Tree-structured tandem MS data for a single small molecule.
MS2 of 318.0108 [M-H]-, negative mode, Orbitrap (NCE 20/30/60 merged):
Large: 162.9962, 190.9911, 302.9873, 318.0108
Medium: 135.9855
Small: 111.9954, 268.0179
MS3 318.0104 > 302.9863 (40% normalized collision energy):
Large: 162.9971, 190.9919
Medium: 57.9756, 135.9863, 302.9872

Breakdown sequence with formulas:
C14H9ClN3O2S- -(CH3)-> C13H6ClN3O2S-
Q: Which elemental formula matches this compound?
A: C14H10ClN3O2S
Q: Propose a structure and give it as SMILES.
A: COc1ccc2nc(NC(=O)c3cccnc3Cl)sc2c1
